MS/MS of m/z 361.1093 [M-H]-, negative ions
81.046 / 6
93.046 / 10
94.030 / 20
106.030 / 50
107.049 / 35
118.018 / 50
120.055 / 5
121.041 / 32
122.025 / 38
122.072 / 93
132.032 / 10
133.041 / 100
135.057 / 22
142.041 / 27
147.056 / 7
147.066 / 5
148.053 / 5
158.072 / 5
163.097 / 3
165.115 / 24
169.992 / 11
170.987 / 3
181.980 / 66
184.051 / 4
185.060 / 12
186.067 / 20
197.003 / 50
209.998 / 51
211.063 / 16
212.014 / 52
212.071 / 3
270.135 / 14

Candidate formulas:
C15H18N6O3S (+1.3 ppm), C13H28FO4PS2 (+4.2 ppm), C9H21Cl2FN8O2 (+4.8 ppm), C19H22O5S (-6.1 ppm), C12H19F5N4OS (-9.4 ppm); 115 CHNOPSFCl formulas within 10 ppm
Top-ranked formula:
C15H18N6O3S
Which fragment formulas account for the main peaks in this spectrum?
209.998 C7H4N3O3S-, 197.003 C7H5N2O3S-, 165.115 C8H13N4-, 135.057 C7H7N2O-, 133.041 C7H5N2O-, 122.072 C6H8N3-, 121.041 C6H5N2O-, 93.046 C5H5N2-
Name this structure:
2-(1H-imidazol-2-yl)-1-methyl-4-({3-methyl-[1,2]oxazolo[5,4-b]pyridin-5-yl}sulfonyl)piperazine
Proposed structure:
Cc1noc2ncc(S(=O)(=O)N3CCN(C)C(c4ncc[nH]4)C3)cc12
Which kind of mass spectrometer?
Bruker timsTOF Pro 2
Which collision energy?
40 eV
Collision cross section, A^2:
174.4
